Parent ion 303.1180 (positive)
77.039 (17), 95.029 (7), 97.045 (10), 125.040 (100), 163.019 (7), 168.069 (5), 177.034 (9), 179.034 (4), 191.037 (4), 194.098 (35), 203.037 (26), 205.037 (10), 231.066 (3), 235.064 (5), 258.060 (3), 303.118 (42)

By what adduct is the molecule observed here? [M+H]+. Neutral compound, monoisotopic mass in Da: 302.1100. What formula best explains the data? C13H19FN2O3S. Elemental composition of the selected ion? C13H20FN2O3S+. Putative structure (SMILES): CCNS(=O)(=O)C1CCN(Cc2cc(O)cc(F)c2)C1. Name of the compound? N-ethyl-1-[(3-fluoro-5-hydroxyphenyl)methyl]pyrrolidine-3-sulfonamide. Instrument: Bruker timsTOF Pro 2. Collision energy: 20/40/60 eV combined. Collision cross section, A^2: 168.6.
